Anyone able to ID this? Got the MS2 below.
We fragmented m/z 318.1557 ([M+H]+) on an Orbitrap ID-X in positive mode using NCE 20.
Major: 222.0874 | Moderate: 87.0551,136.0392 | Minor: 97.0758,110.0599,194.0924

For [M+H]+ the neutral molecule weighs 318.1557 - 1.0073 = 317.1484.
How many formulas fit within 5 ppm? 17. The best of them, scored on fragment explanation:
C15H19N5O3 -1.2 ppm, 100%
C11H23F3N3O2P +1.3 ppm, 90%
C10H20ClN9O +1.5 ppm, 100%
C9H20N9O2P +2.1 ppm, 100%
C10H22F3N5OS -4.1 ppm, 90%
Result: C15H19N5O3 (-1.2 ppm, RDBE 9). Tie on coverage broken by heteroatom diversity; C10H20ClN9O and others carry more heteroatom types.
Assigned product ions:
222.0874 C10H12N3O3+, loss of C5H8N2
194.0924 C9H12N3O2+, loss of C6H8N2O
136.0392 C7H6NO2+, loss of C8H14N4O
97.0758 C5H9N2+, loss of C10H11N3O3
87.0551 C3H7N2O+, loss of C12H13N3O2
Which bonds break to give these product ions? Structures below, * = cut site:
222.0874 *C(CNC(=O)N1CCNC1=O)c1ccco1
136.0392 *C(=O)NCC(*)c1ccco1
97.0758 *n1nc(C)cc1C
87.0551 *N1CCNC1=O
Solution: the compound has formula C15H19N5O3 and SMILES Cc1cc(C)n(C(CNC(=O)N2CCNC2=O)c2ccco2)n1.
